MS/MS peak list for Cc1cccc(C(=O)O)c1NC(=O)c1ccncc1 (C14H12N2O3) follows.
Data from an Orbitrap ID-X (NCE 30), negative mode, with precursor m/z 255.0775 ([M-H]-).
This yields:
- S [>30%]: 183.0922; 211.0871
- M [5-30%]: 122.0243; 132.0449; 193.0764; 255.0773
- W [<5%]: 209.0719
